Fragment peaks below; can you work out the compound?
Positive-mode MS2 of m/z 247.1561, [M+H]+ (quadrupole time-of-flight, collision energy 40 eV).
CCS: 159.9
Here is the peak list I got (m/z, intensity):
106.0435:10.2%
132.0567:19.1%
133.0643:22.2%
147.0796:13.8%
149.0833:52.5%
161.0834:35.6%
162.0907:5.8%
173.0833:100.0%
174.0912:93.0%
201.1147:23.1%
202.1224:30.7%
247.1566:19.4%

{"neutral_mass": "246.1481", "fragments": "201.1147 C11H13N4+; 173.0833 C9H9N4+; 161.0834 C8H9N4+; 149.0833 C7H9N4+; 132.0567 C7H6N3+", "formula": "C13H18N4O", "rdbe": "7", "groups": "alcohol, aniline nitrogen, nitrile, pyrrolidine, pyrimidine", "smiles": "CCc1nc(C#N)cc(N2CCCC2C(C)O)n1"}
